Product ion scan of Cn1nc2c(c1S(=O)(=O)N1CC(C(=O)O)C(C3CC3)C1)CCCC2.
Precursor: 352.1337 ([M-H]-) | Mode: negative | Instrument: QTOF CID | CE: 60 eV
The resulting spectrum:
S above 30% of base peak at m/z 135.0927 [C8H11N2-].
M 5-30% at m/z 199.0547 [C8H11N2O2S-] 214.0653 [C8H12N3O2S-].
W below 5% at m/z 82.0661 [C5H8N-] 106.0659 [C7H8N-] 118.0655 [C8H8N-].
CCS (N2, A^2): 183.1
